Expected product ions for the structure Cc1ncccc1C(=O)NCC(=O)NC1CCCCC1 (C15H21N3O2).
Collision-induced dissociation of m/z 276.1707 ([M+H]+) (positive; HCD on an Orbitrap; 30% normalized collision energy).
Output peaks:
MAJOR [above 30% of base peak]:
149.0710 [C8H9N2O+],120.0444 [C7H6NO+],177.0660 [C9H9N2O2+]
MODERATE [5-30%]:
100.1121 [C6H14N+],276.1710 [C15H22N3O2+]
